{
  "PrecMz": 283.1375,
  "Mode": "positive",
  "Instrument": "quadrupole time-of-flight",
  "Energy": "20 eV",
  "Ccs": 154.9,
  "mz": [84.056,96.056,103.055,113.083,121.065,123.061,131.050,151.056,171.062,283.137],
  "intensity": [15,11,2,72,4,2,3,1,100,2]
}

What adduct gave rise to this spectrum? [M+H]+. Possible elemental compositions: C15H20ClFN2 (+1.1 ppm), C13H16F2N4O (+3.6 ppm), C15H22O3S (+4.5 ppm); 21 CHNOPSFCl formulas within 10 ppm. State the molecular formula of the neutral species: C13H16F2N4O. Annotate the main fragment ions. 171.062 C9H9F2O+, 113.083 C4H9N4+, 84.056 C3H6N3+. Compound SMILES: CC(NCc1ncnn1C)c1cccc(OC(F)F)c1.
